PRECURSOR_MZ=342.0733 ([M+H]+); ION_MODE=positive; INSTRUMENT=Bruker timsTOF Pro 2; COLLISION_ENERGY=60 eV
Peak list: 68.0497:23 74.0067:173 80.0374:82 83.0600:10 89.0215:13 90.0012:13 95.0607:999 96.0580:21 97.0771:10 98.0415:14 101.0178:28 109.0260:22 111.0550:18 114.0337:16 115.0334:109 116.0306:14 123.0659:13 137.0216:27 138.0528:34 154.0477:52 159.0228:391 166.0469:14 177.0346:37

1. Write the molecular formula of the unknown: C11H14F3N3O4S
2. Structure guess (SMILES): Cc1nc(S(=O)(=O)N2CC(C(=O)O)C(C(F)(F)F)C2)cn1C
